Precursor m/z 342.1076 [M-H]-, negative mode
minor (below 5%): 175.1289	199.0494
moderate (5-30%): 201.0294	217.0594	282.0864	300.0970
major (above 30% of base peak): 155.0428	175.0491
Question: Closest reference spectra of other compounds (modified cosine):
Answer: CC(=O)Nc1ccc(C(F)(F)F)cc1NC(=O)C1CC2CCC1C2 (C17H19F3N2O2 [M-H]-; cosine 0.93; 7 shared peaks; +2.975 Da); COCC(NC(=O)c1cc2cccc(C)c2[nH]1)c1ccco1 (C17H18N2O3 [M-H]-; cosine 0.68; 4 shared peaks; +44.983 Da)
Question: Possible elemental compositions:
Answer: C8H16F3N9OS (-0.5 ppm), C15H16F3N3O3 (+1.5 ppm), C10H19F2N5O4S (+6.7 ppm), C17H23ClFNOS (-7.0 ppm), C10H17N9O3S (-7.7 ppm); 71 CHNOPSFCl formulas within 10 ppm
Question: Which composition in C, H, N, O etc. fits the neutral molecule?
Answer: C15H16F3N3O3
Question: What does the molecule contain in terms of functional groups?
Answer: amide, lactam, benzene ring, trifluoromethyl
Question: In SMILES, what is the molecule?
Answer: CC(=O)Nc1ccc(C(F)(F)F)cc1NC(=O)CN1CCCC1=O
Question: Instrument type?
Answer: Bruker timsTOF Pro 2
Question: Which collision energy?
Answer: 40 eV
Question: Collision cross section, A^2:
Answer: 176.5
